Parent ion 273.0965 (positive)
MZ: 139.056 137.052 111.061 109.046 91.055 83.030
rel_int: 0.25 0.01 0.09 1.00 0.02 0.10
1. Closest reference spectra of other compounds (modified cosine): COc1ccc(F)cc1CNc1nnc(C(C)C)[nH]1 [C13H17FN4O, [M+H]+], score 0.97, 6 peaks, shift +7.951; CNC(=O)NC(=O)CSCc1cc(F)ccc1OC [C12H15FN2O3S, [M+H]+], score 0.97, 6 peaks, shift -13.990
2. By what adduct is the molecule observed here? [M+H]+
3. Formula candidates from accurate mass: C8H21ClN4S2 (-1.4 ppm), C11H11F3N4O (+2.7 ppm), C6H18ClN6O2P (-9.2 ppm); 32 CHNOPSFCl formulas within 10 ppm
4. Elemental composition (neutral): C11H11F3N4O
5. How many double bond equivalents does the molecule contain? 7
6. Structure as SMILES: COc1ccc(F)cc1CNc1nnc(C(F)F)[nH]1
7. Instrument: Bruker timsTOF Pro 2
8. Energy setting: 40 eV
9. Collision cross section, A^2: 155.1
